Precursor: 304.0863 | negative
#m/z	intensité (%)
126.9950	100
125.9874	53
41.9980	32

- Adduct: [M-H]-
- MONOISOTOPIC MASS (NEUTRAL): 305.0931
- Elemental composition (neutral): C15H16ClN3O2
- Precursor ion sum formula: C15H15ClN3O2-
- Assign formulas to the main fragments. 126.9950 C6H4ClO-; 41.9980 CNO-
- Assigned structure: Cn1ncc2c1CCCN(C(=O)c1ccc(Cl)cc1O)C2
- Instrument: Orbitrap ID-X
- CE: NCE 60%
